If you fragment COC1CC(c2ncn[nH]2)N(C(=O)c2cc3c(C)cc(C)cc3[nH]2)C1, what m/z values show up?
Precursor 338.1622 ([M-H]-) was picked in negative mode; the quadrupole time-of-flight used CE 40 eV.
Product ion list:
106.0402:19[C5H4N3-] 108.0559:60[C5H6N3-] 135.0673:57[C6H7N4-] 144.0816:100[C10H10N-] 150.0674:18[C7H8N3O-] 167.0938:56[C7H11N4O-] 169.0767:28[C11H9N2-] 187.0876:83[C11H11N2O-]
